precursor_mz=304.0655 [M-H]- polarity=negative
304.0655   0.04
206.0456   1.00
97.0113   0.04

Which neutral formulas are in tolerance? C7H17ClFN5O3S (+1.0 ppm), C9H21Cl2N3O2S (-1.2 ppm), C15H15NO4S (+2.0 ppm), C16H11N5S (-2.4 ppm), C10H10F3N5O3 (-2.6 ppm); 25 CHNOPSFCl formulas within 5 ppm. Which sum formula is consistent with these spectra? C15H15NO4S. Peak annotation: 206.0456 C10H8NO4-; 97.0113 C5H5S-. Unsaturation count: 9. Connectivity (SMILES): Cc1ccsc1C(O)CNC(=O)c1ccc2c(c1)OCO2. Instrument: Orbitrap ID-X. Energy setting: NCE 20.
